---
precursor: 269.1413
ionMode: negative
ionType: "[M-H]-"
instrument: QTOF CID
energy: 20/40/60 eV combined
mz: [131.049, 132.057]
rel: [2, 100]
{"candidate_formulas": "C15H18N4O (+1.9 ppm), C13H23N2O2P (-4.2 ppm), C14H23ClN2O (-4.9 ppm), C9H20F2N4O3 (-6.6 ppm); 15 CHNOPSFCl formulas within 10 ppm", "formula": "C15H18N4O", "precursor_ion": "C15H17N4O-", "groups": "urea; pyridine; imidazole", "smiles": "CC1CC1C1CC1NC(=O)Nc1ccc2nccn2c1"}
